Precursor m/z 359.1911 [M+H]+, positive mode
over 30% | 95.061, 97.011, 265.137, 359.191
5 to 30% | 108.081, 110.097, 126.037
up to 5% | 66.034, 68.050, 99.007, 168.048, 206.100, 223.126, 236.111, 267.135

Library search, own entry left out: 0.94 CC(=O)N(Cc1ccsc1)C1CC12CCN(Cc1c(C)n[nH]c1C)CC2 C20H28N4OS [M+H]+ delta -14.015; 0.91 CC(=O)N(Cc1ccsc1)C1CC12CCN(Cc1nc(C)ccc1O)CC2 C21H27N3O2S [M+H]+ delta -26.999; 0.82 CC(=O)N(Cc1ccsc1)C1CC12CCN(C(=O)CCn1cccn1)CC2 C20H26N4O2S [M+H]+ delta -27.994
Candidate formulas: C24H23FN2 (-2.0 ppm), C19H26N4OS (+3.0 ppm), C21H27ClN2O (+7.3 ppm), C12H23FN10S (+7.4 ppm); 55 CHNOPSFCl formulas within 10 ppm
Give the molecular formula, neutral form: C19H26N4OS
Assign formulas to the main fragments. 265.137 C14H21N2OS+; 168.048 C8H10NOS+; 126.037 C6H8NS+; 110.097 C7H12N+; 108.081 C7H10N+; 97.011 C5H5S+; 95.061 C5H7N2+
Which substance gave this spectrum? N-{6-[(3-methyl-1H-pyrazol-4-yl)methyl]-6-azaspiro[2.5]octan-1-yl}-N-[(thiophen-3-yl)methyl]acetamide
Which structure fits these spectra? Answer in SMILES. CC(=O)N(Cc1ccsc1)C1CC12CCN(Cc1c[nH]nc1C)CC2
MS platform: Bruker timsTOF Pro 2
Collision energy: stepped 20/40/60 eV
CCS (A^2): 186.2
